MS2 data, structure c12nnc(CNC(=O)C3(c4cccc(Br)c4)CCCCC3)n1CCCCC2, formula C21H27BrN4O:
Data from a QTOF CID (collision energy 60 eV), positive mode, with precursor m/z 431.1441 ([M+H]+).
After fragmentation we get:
strong (>30%): 168.965 [C7H6Br+]
medium (5-30%): 81.070 [C6H9+] 138.103 [C7H12N3+] 150.103 [C8H12N3+] 167.130 [C8H15N4+]
weak (<5%): 96.056 [C4H6N3+] 116.063
CCS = 190.2
